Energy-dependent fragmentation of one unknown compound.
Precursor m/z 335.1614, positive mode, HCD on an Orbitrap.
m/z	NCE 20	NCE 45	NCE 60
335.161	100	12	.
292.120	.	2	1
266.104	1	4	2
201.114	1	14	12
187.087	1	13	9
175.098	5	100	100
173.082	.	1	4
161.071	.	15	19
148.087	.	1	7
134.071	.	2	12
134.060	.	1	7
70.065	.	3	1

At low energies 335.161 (C18H19N6O+) dominates the spectrum; 175.098 (C9H11N4+) does so at high energies.
- Adduct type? [M+H]+
- For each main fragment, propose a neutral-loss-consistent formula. 201.114 C11H13N4+; 187.087 C11H11N2O+; 175.098 C9H11N4+; 161.071 C9H9N2O+; 134.071 C7H8N3+
- Determine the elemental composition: C18H18N6O
- Top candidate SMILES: Cn1c(N2CCN(c3nc4ccccc4o3)CC2)nc2cccnc21
